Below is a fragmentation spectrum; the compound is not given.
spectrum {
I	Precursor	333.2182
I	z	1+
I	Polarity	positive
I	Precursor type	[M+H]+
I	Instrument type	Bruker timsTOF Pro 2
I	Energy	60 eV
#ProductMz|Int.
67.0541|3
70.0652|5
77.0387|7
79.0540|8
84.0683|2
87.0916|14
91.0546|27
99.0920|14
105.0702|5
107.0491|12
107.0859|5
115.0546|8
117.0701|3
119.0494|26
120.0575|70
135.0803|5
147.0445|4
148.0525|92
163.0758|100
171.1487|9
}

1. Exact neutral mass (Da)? 332.2100
2. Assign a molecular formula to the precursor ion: C19H29N2O3+
3. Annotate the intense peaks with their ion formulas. 163.0758 C10H11O2+; 148.0525 C9H8O2+; 120.0575 C8H8O+; 119.0494 C8H7O+; 107.0491 C7H7O+; 99.0920 C5H11N2+; 91.0546 C7H7+; 87.0916 C4H11N2+
4. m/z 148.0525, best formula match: C9H8O2+
5. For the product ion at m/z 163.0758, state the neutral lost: C9H18N2O
6. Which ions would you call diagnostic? 91.0546 = benzyl/tropylium; 77.0387 = phenyl
7. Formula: C19H28N2O3
8. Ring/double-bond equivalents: 7
9. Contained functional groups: amide, phenol, tertiary amine, benzene ring, piperazine
10. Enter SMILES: c1cc(C(=O)N2CCN(C3CCOCC3)CC2)c(O)cc1C(C)C
11. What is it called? 2-[4-(oxan-4-yl)piperazine-1-carbonyl]-5-(propan-2-yl)phenol
